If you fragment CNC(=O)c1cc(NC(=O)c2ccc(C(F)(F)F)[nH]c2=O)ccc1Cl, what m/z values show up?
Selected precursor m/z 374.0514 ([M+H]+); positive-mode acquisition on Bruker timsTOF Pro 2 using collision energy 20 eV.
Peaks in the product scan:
MZ | Relative
----- | -----
167.0374 | 4
185.0485 | 100
190.0118 | 27
343.0097 | 50
356.0412 | 10
374.0519 | 41
Collision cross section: 181.6
